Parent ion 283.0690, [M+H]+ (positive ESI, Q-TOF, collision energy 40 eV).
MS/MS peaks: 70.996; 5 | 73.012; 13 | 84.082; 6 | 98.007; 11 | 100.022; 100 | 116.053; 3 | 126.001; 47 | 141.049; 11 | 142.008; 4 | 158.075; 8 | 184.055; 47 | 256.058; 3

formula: C11H14N4OS2
smiles: Cc1ncsc1C(=O)Nc1nnc(CC(C)C)s1
name: 4-methyl-N-[5-(2-methylpropyl)-1,3,4-thiadiazol-2-yl]-1,3-thiazole-5-carboxamide
